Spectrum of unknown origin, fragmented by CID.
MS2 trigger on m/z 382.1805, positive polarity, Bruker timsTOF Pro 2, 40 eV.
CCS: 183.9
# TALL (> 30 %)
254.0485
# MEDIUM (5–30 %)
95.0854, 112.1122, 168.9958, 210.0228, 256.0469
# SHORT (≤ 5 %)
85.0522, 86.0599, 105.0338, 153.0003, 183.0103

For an [M+H]+ ion, the uncharged species has mass 382.1805 - 1.0073 = 381.1732 Da.
Mass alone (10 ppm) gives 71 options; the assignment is C18H27N3O4S, error +2.6 ppm, RDBE 7.
Assign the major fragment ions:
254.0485 C11H12NO4S+, loss of C7H16N2
210.0228 C9H8NO3S+, loss of C9H20N2O
168.9958 C7H5O3S+, loss of C11H23N3O
112.1122 C7H14N+, loss of C11H14N2O4S
95.0854 C7H11+, loss of C11H17N3O4S
85.0522 C4H7NO+, loss of C14H21N2O3S
Best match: CC1(C)CN(S(=O)(=O)c2ccccc2C(=O)N2CCOCC2)CCC1N [C18H27N3O4S]
